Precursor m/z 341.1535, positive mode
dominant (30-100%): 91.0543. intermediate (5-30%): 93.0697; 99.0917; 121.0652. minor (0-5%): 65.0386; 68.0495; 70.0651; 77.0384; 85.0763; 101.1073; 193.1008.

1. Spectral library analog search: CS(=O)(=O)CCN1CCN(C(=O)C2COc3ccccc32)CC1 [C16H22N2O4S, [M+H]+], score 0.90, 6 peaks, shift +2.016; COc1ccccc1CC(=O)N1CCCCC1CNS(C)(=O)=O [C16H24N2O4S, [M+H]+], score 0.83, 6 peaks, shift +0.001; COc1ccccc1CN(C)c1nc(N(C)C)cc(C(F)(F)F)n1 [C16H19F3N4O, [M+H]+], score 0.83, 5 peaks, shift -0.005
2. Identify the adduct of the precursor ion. [M+H]+
3. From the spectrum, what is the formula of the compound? C16H24N2O4S
4. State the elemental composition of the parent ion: C16H25N2O4S+
5. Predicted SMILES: CCS(=O)(=O)N1CCCN(C(=O)Cc2ccccc2OC)CC1
6. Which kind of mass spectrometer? Bruker timsTOF Pro 2
7. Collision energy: 60 eV
8. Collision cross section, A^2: 172.3
